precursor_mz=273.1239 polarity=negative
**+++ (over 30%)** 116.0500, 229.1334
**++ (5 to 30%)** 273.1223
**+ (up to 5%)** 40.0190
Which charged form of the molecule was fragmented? [M-H]-
Monoisotopic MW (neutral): 274.1317
Provide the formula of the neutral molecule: C15H18N2O3
Which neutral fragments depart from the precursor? CO2 (carbon dioxide) to 229.1334
What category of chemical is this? Organic acids and derivatives > Carboxylic acids and derivatives
Substructures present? carboxylic acid; amide; benzene ring; indole
Give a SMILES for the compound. CCC(C)C(NC(=O)c1cc2ccccc2[nH]1)C(=O)O
Which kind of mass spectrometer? Orbitrap ID-X, MSn scans merged into one pseudo-MS2
Which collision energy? NCE 20/30/40/60 merged
